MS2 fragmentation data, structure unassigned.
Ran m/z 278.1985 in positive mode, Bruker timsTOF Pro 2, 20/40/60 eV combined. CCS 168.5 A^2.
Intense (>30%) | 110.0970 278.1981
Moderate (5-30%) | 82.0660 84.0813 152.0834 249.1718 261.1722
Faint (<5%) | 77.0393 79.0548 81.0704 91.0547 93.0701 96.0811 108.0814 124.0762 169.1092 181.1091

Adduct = [M+H]+
Neutral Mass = 277.1903
Formula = C14H23N5O
Smiles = CCc1c(C(=O)NC2CCNC23CCC3)nnn1CC
